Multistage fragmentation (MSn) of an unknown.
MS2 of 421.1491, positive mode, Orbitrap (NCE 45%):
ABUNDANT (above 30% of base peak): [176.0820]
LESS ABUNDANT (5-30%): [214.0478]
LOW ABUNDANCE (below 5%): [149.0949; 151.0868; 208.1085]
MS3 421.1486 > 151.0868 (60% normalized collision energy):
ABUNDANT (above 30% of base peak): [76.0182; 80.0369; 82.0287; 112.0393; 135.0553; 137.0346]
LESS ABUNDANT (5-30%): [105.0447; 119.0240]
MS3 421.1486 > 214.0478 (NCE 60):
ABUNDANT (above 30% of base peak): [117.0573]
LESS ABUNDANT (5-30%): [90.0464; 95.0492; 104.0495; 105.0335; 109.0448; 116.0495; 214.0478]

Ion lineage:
C20H20F3N4O3+ -(C12H9F3N2O2)-> C8H11N2O+
C20H20F3N4O3+ -(C10H13N3O2)-> C10H7F3NO+
ADDUCT: [M+H]+
FORMULA: C20H19F3N4O3
SMILES: COCCN(C)c1ccc(NC(=O)c2nc(-c3ccccc3)oc2C(F)(F)F)cn1
NAME: DGAT1-IN-3
